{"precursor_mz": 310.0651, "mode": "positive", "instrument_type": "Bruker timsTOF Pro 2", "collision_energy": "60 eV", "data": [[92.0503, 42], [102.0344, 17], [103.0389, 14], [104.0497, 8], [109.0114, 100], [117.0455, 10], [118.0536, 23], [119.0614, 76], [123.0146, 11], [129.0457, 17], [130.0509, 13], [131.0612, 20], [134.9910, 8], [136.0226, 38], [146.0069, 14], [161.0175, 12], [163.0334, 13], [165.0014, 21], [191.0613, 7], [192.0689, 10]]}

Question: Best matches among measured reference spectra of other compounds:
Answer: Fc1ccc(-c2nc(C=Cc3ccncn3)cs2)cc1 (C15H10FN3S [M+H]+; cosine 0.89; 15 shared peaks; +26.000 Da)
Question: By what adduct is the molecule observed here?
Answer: [M+H]+
Question: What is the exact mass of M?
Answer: 309.0572
Question: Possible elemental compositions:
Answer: C16H11N3O2S (+2.0 ppm), C10H13ClF5NO2 (+7.5 ppm), C8H10ClF2N7O2 (+8.3 ppm), C9H12FN3O8 (-9.8 ppm); 65 CHNOPSFCl formulas within 10 ppm
Question: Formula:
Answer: C16H11N3O2S
Question: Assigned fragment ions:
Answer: 146.0069 C8H4NS+
Question: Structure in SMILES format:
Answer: c1cc(-c2nc(C=Cc3ccncn3)cs2)cc2c1OCO2
